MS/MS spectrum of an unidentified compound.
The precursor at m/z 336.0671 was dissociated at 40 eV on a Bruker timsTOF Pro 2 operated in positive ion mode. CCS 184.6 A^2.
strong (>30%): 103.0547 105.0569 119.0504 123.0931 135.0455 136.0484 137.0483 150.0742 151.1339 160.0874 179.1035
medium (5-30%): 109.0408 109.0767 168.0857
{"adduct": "[M+H]+", "formula": "C13H18ClNO5S", "smiles": "COCc1cc(Cl)cc(S(=O)(=O)NC(C(=O)O)C(C)C)c1"}
